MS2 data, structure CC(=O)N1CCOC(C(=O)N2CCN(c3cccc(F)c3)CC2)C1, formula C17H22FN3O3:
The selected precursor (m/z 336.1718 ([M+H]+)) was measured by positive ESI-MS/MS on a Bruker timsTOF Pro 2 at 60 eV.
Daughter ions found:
s, > 30 %: 86.061 [C4H8NO+]. m, 5–30 %: 136.056 [C8H7FN+]	138.072 [C8H9FN+]	181.114 [C10H14FN2+]. w, ≤ 5 %: 109.046 [C7H6F+]	122.040 [C7H5FN+]	124.056 [C7H7FN+]	150.071 [C9H9FN+]	177.083 [C10H10FN2+]	179.098 [C10H12FN2+].
